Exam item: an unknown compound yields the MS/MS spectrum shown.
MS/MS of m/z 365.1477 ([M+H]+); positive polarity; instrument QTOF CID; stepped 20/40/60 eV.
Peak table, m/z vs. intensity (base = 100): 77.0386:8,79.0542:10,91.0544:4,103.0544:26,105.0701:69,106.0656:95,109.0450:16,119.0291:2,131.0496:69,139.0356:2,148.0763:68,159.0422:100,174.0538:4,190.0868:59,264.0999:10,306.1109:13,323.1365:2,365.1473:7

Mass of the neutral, [M+H]+ basis: 365.1477 - 1.0073 = 364.1404 Da
We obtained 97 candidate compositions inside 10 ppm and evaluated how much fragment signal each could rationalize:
C12H19F3N8S -0.3 ppm, 100%
C14H17FN8O3 -0.9 ppm, 100%
C19H19F3N2O2 +1.5 ppm, 100%
C16H20F4N2O3 -1.6 ppm, 98%
C17H24N4OS2 +3.5 ppm, 100%
Candidates C19H19F3N2O2 and C12H19F3N8S share identical fragment coverage; final call C19H19F3N2O2 (+1.5 ppm, RDBE 10).
How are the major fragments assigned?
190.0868 C11H12NO2+, loss of C8H8F3N
159.0422 C8H6F3+, loss of C11H14N2O2
131.0496 C9H7O+, loss of C10H13F3N2O
106.0656 C7H8N+, loss of C12H12F3NO2
105.0701 C8H9+, loss of C11H11F3N2O2
Parts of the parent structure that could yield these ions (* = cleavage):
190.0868 *C(=O)CC(NC(C)=O)c1ccccc1
159.0422 *Cc1ccc(C(F)(F)F)cc1
131.0496 *C(=O)CC(*)c1ccccc1
105.0701 *CC(*)c1ccccc1
All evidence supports C19H19F3N2O2 with the connectivity CC(=O)NC(CC(=O)NCc1ccc(C(F)(F)F)cc1)c1ccccc1.
